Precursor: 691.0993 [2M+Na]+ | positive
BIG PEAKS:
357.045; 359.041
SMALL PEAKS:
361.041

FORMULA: C13H16ClFN2O3S
INSTRUMENT: Bruker timsTOF Pro 2
COLLISION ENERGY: stepped 20/40/60 eV
CCS: 248.2
